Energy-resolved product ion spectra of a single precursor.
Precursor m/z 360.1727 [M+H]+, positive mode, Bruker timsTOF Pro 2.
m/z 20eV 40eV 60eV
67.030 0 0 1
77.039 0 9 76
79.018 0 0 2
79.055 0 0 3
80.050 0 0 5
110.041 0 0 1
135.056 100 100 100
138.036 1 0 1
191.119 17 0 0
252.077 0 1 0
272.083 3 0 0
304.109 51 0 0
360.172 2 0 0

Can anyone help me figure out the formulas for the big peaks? 304.109 C15H15FN3O3+, 77.039 C6H5+. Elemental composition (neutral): C19H22FN3O3. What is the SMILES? COC(=O)c1ccc(F)c(NC(=O)c2cc(C3CC3)n(C(C)(C)C)n2)c1.
